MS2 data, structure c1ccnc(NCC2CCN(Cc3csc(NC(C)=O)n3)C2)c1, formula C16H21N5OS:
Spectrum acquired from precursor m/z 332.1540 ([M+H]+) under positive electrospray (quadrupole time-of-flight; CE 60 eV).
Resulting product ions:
intense	113.0170
moderate	69.0449 70.9949 78.0334 86.0059 107.0604
faint	82.0642 84.0804 95.0602 115.0139 119.0601 155.0280
Collision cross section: 175.3
